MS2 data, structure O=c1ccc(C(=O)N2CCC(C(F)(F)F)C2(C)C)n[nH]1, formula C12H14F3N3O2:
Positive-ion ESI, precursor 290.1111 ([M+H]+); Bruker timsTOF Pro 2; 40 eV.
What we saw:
95.024;45
109.045;7
111.061;9
122.035;7
123.019;75
128.087;100
